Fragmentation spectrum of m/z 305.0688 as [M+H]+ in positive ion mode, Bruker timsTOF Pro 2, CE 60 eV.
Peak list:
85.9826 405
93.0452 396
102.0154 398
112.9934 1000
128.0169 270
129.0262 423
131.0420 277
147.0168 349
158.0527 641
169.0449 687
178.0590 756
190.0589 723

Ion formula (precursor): C11H12F3N4OS+
Which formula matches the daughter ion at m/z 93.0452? C5H5N2+
What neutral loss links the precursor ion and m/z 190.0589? C4H5NOS
What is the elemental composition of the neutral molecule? C11H11F3N4OS
Propose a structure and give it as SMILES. COc1cc(CN(C)c2nccc(C(F)(F)F)n2)sn1
Name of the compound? N-[(3-methoxy-1,2-thiazol-5-yl)methyl]-N-methyl-4-(trifluoromethyl)pyrimidin-2-amine
